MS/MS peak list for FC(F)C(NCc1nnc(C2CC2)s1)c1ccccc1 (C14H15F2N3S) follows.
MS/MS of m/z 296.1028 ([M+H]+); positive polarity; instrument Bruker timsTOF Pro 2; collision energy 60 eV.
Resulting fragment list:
ABUNDANT: 91.0550 [C7H7+]
LESS ABUNDANT: 127.0331 [C5H7N2S+],141.0516 [C8H7F2+],85.0114,68.0504
LOW ABUNDANCE: 100.0225
